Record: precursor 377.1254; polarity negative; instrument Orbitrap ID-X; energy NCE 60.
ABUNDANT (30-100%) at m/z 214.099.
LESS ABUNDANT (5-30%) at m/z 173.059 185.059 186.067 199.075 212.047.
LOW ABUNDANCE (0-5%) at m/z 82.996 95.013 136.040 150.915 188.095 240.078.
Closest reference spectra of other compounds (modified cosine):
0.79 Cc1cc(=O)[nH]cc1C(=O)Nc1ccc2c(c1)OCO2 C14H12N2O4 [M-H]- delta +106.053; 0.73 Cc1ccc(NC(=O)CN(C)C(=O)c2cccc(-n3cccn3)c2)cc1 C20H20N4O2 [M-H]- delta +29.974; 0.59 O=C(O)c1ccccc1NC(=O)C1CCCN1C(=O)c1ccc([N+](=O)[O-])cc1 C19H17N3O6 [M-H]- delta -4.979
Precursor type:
[M-H]-
If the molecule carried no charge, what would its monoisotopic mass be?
378.1328
Molecular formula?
C20H18N4O4
Peak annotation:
214.099 C12H12N3O-; 186.067 C10H8N3O-; 185.059 C10H7N3O-
Structure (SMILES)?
C1CCCn2c1nc1ccc(NC(=O)Nc3ccc4c(c3)OCO4)cc1c2=O
Annotated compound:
3-(2H-1,3-BENZODIOXOL-5-YL)-1-{11-OXO-6H,7H,8H,9H,11H-PYRIDO[2,1-B]QUINAZOLIN-2-YL}UREA
